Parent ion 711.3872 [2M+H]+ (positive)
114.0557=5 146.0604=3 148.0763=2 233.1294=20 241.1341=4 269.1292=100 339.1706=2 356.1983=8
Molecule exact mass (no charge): 355.1896. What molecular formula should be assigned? C20H25N3O3. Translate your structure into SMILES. c1cc(NCc2noc3c2CCCC3)c(C)c(C(=O)N2CCOCC2)c1. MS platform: Bruker timsTOF Pro 2. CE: 60 eV. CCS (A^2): 270.6.
